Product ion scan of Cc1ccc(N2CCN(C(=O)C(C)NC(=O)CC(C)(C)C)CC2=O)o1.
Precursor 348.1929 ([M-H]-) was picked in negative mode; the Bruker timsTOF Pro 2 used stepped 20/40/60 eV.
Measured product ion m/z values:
153.067 20
167.083 13
179.083 100
194.118 9
225.160 25
250.119 13
251.139 44
348.193 52
Collision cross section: 190.5
